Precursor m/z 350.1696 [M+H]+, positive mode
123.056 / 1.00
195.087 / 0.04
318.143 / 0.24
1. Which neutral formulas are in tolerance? C15H22F3N3O3 (+2.9 ppm), C23H24ClN (+7.4 ppm), C21H20FN3O (+9.4 ppm); 53 CHNOPSFCl formulas within 10 ppm
2. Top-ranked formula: C15H22F3N3O3
3. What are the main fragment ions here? 318.143 C14H19F3N3O2+, 195.087 C8H12F3NO+, 123.056 C6H7N2O+
4. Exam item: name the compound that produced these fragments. 4-[3-(methoxymethyl)-1-methyl-1H-pyrazole-4-carbonyl]-2,2,6-trimethyl-6-(trifluoromethyl)morpholine
5. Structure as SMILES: COCc1nn(C)cc1C(=O)N1CC(C)(C)OC(C)(C(F)(F)F)C1
6. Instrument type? Bruker timsTOF Pro 2
7. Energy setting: 40 eV
8. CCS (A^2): 174.9
